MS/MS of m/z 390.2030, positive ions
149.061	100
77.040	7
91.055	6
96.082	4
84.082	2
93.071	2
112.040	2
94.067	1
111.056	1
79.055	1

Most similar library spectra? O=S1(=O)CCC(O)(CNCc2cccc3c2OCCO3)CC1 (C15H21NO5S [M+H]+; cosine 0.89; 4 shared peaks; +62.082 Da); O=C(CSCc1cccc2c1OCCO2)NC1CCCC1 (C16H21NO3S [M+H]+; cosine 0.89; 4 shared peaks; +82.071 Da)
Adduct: [M+H]+
Possible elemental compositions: C20H27N3O5 (+1.7 ppm), C20H27F4NO2 (-5.3 ppm), C16H33ClFNO6 (-6.0 ppm), C13H32FN5O3S2 (+6.8 ppm), C17H28F5NO3 (-8.3 ppm); 74 CHNOPSFCl formulas within 10 ppm
Composition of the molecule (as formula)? C20H27N3O5
Which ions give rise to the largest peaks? 149.061 C9H9O2+; 91.055 C7H7+; 77.040 C6H5+
Give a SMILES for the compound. O=C1NCCC1C(=O)NCC1(O)CCN(C(=O)c2occ3c2CCCC3)CC1
Instrument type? Bruker timsTOF Pro 2
Which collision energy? 60 eV
CCS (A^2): 195.9
